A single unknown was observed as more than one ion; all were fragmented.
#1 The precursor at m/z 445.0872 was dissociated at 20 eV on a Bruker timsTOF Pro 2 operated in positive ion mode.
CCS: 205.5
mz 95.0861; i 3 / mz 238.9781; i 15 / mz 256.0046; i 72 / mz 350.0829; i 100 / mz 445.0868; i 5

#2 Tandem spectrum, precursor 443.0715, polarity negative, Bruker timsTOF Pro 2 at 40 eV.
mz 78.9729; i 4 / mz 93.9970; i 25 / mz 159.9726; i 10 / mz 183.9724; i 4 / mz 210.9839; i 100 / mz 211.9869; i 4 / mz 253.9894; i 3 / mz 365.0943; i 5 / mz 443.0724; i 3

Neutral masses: 444.0799 from 445.0872 as [M+H]+; 444.0788 from 443.0715 as [M-H]-.
{"formula": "C18H22Cl2N4O3S", "fragments": "from the [M+H]+ precursor, 350.0829 C17H18Cl2N3O+, 256.0046 C10H8Cl2N3O+, 95.0861 C7H11+", "smiles": "CS(=O)(=O)NC1(CNC(=O)c2ccn(-c3ccc(Cl)c(Cl)c3)n2)CCCCC1"}
